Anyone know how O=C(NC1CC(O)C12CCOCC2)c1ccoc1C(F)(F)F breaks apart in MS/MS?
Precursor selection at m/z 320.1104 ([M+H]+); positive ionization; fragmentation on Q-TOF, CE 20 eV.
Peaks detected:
Abundant (over 30%): [105.0703	123.0807	163.0004	180.0270	302.1002	320.1106]
Less abundant (5 to 30%): [93.0702	272.0891]
Collision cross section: 160.9
